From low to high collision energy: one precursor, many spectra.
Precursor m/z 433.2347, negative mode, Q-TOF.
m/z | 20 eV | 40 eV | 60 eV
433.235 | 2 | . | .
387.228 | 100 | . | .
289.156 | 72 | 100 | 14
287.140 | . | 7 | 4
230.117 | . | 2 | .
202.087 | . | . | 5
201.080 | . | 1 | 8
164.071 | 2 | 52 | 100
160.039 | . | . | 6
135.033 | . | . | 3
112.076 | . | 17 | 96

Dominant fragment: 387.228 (C22H31N2O4-) at low energy, 164.071 (C9H10NO2-) at high energy.
adduct: [M+HCOO]-
fragments: 387.228 C22H31N2O4-, 289.156 C16H21N2O3-, 164.071 C9H10NO2-, 112.076 C6H10NO-
formula: C22H32N2O4
smiles: CCOc1ccc(C(=O)N2CCC(NC(=O)CC3(O)CCCCC3)CC2)cc1
